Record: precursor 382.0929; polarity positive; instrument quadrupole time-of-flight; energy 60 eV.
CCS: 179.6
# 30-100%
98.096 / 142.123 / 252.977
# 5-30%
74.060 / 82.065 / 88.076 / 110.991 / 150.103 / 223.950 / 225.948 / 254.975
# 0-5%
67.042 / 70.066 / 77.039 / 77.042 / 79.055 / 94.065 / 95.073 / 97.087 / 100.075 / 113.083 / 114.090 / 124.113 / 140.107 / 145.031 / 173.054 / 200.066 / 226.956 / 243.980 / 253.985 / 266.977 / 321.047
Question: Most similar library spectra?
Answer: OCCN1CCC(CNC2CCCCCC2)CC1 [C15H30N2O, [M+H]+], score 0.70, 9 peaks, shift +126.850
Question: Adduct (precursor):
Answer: [M+H]+
Question: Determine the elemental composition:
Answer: C17H21BrFN3O
Question: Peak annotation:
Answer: 252.977 C10H7BrFN2+, 142.123 C8H16NO+, 98.096 C6H12N+
Question: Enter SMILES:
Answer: OCCN1CCC(CNc2ccc3cc(Br)c(F)cc3n2)CC1
